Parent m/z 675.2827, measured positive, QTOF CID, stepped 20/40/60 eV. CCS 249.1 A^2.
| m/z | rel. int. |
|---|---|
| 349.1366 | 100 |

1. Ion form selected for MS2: [2M+Na]+
2. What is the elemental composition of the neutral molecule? C16H23FN2O2S
